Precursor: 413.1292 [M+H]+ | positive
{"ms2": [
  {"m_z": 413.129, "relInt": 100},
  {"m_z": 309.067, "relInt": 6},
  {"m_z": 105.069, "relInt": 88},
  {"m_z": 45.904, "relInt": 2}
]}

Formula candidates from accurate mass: C12H20Cl2F2N10 (+0.4 ppm), C25H17FN2O3 (-1.0 ppm), C14H19F3N4O7 (+3.3 ppm); 105 CHNOPSFCl formulas within 5 ppm
Predicted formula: C25H17FN2O3
Inferred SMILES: O=c1c2ccccc2oc2nc(-c3ccccc3F)n(CCc3ccccc3)c(=O)c12
MS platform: Orbitrap ID-X
Which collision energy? NCE 20%
